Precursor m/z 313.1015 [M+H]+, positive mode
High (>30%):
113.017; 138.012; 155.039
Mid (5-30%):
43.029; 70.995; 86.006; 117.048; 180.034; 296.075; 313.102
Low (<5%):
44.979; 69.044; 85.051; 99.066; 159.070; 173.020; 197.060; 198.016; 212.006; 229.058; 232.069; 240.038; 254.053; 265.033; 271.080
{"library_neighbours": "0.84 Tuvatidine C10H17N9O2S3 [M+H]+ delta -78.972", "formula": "C10H16N8S2", "class": "Organoheterocyclic compounds > Azoles > Thiazoles", "smiles": "CN=C(NC#N)NCCSCc1csc(N=C(N)N)n1", "name": "Tiotidine", "instrument": "Orbitrap ID-X", "collision_energy": "NCE 20/30/60 merged"}
